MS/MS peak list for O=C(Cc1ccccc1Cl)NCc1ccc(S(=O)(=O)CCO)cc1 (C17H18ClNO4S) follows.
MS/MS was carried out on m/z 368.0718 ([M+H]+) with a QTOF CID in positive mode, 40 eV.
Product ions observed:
107.0494:100 91.0543:21 125.0153:13 106.0654:11 122.0603:6 77.0387:5 223.0997:5 180.0936:4 79.0541:4 95.0496:2
